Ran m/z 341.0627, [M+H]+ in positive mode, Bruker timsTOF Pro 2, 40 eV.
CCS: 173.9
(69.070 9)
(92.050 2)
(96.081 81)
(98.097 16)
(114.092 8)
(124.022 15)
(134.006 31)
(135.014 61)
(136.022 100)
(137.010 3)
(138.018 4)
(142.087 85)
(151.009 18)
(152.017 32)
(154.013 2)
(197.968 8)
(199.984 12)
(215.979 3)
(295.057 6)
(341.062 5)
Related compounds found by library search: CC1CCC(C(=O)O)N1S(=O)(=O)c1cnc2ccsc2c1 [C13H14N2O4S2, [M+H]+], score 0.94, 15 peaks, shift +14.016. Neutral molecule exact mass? 340.0551. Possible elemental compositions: C14H16N2O4S2 (+0.8 ppm), C7H13F4N4O5P (-1.6 ppm), C12H19ClFN2O2PS (-6.8 ppm), C12H15F2O7P (+9.1 ppm); 120 CHNOPSFCl formulas within 10 ppm. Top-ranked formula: C14H16N2O4S2. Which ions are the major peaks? 199.984 C7H6NO2S2+, 142.087 C7H12NO2+, 136.022 C7H6NS+, 135.014 C7H5NS+, 134.006 C7H4NS+, 98.097 C6H12N+, 96.081 C6H10N+, 69.070 C5H9+. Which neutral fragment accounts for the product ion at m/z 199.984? C7H11NO2. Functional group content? carboxylic acid; sulfonamide; pyridine; piperidine; thiophene. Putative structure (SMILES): CC1CCCN(S(=O)(=O)c2cnc3ccsc3c2)C1C(=O)O. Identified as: 3-methyl-1-{thieno[3,2-b]pyridine-6-sulfonyl}piperidine-2-carboxylic acid.
